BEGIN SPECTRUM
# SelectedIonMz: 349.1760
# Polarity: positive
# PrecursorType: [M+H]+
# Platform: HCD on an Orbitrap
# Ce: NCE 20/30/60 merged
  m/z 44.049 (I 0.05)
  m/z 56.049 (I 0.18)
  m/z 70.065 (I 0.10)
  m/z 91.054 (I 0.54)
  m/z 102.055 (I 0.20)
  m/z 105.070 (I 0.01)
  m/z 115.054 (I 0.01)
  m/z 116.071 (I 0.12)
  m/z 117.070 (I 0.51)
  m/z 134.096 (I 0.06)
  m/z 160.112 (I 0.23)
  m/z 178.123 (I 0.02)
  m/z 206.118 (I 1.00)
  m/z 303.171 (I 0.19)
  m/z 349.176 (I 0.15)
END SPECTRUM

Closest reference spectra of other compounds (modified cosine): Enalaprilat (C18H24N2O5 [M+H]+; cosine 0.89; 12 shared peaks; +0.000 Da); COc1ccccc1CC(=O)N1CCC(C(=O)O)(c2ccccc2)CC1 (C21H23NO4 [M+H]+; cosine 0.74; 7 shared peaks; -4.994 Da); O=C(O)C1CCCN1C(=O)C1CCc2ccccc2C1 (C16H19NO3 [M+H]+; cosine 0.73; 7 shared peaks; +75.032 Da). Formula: C18H24N2O5. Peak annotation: 303.171 C17H23N2O3+, 206.118 C12H16NO2+, 160.112 C11H14N+, 117.070 C9H9+, 116.071 C5H10NO2+, 102.055 C4H8NO2+, 91.054 C7H7+, 56.049 C3H6N+. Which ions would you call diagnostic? 91.054 = benzyl/tropylium; 70.065 = pyrrolinium (proline/pyrrolidine immonium). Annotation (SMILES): CC(NC(CCc1ccccc1)C(=O)O)C(=O)N1CCCC1C(=O)O. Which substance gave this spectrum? Enalaprilat.
